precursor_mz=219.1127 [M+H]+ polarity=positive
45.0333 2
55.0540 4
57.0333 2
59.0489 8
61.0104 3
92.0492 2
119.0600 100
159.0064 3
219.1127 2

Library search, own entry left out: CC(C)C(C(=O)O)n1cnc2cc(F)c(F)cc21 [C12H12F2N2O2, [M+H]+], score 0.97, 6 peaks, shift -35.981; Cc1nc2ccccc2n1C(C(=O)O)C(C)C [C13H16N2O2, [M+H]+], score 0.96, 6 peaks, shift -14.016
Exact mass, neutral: 218.1055
Which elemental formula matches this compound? C12H14N2O2
What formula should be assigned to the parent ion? C12H15N2O2+
Fragment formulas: 119.0600 C7H7N2+, 59.0489 C3H7O+, 55.0540 C4H7+
Substructures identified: carboxylic acid, benzene ring, imidazole
Report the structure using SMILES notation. CC(C)C(C(=O)O)n1cnc2ccccc21
Instrument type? Orbitrap ID-X
Collision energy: NCE 45%
